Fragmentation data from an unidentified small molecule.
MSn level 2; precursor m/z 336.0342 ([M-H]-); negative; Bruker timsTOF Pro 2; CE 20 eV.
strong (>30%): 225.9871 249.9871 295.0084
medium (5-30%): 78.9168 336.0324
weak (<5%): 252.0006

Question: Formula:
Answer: C14H16BrN3O2
Question: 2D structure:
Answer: Cc1noc(C(C)NC(=O)c2cc(C)c(Br)cc2C)n1
